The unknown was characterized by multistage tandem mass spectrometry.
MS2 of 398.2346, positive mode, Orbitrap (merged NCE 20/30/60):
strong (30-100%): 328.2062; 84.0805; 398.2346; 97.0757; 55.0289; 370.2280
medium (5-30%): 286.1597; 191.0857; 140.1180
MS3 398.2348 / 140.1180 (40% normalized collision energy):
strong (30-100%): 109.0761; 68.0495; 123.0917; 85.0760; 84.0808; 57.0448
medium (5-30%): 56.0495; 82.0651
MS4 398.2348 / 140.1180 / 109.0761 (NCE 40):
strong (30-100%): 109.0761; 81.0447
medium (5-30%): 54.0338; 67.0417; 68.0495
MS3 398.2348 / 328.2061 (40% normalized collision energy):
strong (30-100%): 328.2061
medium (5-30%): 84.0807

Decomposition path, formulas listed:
C25H28N5+, minus CH2N4 gives C24H26N+
1. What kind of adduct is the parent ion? [M+H]+
2. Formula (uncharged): C25H27N5
3. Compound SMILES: C1=Cc2ccccc2C(=C2CCN(CCCCc3nn[nH]n3)CC2)c2ccccc21
4. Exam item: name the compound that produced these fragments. AT-56
